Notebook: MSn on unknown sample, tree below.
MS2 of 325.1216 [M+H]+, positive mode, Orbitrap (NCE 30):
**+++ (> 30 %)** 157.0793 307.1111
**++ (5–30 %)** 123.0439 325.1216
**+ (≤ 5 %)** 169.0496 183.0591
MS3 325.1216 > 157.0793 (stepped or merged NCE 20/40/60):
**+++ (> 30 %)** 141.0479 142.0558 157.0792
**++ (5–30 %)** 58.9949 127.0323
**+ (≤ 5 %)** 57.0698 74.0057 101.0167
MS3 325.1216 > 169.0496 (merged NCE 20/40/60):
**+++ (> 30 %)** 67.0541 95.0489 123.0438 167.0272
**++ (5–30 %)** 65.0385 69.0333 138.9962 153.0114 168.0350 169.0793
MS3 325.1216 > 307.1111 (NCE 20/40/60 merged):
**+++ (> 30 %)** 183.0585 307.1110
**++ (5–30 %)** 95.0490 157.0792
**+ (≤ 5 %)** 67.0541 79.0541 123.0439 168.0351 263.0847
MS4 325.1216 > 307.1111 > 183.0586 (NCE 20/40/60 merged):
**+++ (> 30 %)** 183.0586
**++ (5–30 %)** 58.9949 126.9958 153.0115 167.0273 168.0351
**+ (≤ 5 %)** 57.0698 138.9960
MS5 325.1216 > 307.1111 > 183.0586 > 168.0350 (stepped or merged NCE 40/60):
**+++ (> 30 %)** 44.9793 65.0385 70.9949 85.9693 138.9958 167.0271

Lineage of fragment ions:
C15H21N2O4S+ -(C8H8O4)-> C7H13N2S+
C15H21N2O4S+ -(C7H12N2S)-> C8H9O4+
C15H21N2O4S+ -(H2O)-> C15H19N2O3S+ -(C7H8O2)-> C8H11N2OS+ -(CH3)-> C7H8N2OS+
Formula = C15H20N2O4S
Smiles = n1c(C(C)(C)C)csc1NC(=O)C1C2CCC(O2)C1C(=O)O
Name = 3-[(4-tert-butyl-1,3-thiazol-2-yl)carbamoyl]-7-oxabicyclo[2.2.1]heptane-2-carboxylic acid
